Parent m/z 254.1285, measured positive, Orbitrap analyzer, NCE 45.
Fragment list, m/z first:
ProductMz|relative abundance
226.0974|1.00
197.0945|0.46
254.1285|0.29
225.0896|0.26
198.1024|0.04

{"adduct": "[M+H]+", "neutral_mass": "253.1215", "precursor_ion": "C15H16N3O+", "fragments": "226.0974 C13H12N3O+; 225.0896 C13H11N3O+; 198.1024 C12H12N3+; 197.0945 C12H11N3+", "neutral_losses": "C2H4 (ethylene) to 226.0974", "formula": "C15H15N3O", "rdbe": "10", "class": "Organoheterocyclic compounds > Quinolines and derivatives > Benzoquinolines", "groups": "aniline nitrogen; benzene ring; pyridine", "name": "Ethacridine", "smiles": "CCOc1ccc2nc3cc(N)ccc3c(N)c2c1"}
